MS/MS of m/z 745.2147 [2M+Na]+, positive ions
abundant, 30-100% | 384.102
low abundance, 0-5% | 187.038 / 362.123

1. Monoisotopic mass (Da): 361.1126
2. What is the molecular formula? C19H17F2NO4
3. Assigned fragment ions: 384.102 C19H17F2NNaO4+
4. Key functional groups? carboxylic acid; amide; benzene ring; aryl fluoride
5. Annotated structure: O=C(C1Cc2ccccc2O1)N(CCC(=O)O)Cc1ccc(F)c(F)c1
6. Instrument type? Bruker timsTOF Pro 2
7. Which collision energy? 40 eV
8. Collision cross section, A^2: 258.2
